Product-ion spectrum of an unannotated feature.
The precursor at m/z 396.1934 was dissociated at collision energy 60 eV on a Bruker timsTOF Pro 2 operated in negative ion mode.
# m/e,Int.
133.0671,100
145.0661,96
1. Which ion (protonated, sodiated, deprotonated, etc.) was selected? [M+HCOO]-
2. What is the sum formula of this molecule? C21H25N3O2
3. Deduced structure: O=C(NCC1CCOc2ccccc21)N1CCC(c2ccncc2)CC1
